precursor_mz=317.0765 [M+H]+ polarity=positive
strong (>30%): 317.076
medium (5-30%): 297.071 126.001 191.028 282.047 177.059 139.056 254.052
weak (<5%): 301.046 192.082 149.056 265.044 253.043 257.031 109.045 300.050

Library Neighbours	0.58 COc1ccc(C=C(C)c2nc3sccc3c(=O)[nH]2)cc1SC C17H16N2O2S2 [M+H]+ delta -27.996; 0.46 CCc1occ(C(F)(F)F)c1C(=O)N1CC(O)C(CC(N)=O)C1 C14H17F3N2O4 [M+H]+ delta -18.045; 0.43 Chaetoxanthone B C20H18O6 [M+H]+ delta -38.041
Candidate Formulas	C9H13FN8S2 (+1.1 ppm), C24H9F (+1.2 ppm), C16H13FN2O2S (+3.3 ppm), C8H18ClFN6S2 (-4.6 ppm), C11H22ClO4PS (+8.6 ppm); 76 CHNOPSFCl formulas within 10 ppm
Formula	C16H13FN2O2S
Neutral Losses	FH (hydrogen fluoride) to 297.071
Diagnostic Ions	109.045 = fluorobenzyl
Smiles	COc1cccc(C=C(C)c2nc3sccc3c(=O)[nH]2)c1F
Name	2-[1-(2-fluoro-3-methoxyphenyl)prop-1-en-2-yl]-3H,4H-thieno[2,3-d]pyrimidin-4-one
Instrument	Bruker timsTOF Pro 2
Collision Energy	20/40/60 eV combined
Ccs	176.1
